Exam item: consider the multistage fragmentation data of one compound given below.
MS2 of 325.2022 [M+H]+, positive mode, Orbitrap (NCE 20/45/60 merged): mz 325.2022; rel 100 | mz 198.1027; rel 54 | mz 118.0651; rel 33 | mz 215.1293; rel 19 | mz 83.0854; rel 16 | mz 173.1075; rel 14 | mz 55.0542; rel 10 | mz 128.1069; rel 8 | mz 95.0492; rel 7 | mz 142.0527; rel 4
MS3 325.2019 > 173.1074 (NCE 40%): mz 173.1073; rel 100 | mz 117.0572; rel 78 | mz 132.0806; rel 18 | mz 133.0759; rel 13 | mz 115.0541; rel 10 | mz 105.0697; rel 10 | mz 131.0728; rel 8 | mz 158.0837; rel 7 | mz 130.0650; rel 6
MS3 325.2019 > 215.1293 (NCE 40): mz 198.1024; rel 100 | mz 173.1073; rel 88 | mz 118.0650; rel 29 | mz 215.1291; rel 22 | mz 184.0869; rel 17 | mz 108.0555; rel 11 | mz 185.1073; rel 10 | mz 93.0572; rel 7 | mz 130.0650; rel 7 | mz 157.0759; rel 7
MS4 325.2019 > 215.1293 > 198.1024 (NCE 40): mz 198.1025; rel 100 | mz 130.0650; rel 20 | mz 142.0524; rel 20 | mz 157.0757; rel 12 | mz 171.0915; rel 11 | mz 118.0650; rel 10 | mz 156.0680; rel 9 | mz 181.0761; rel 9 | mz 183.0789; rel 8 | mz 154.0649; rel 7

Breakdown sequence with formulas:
C19H25N4O+ -(C8H12N2O)-> C11H13N2+
C19H25N4O+ -(C7H10O)-> C12H15N4+ -(H3N)-> C12H12N3+
Question: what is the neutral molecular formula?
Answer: C19H24N4O
Question: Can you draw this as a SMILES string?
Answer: Cc1nn(-c2ccccc2)c(C)c1C=NNC(=O)C1CCCCC1
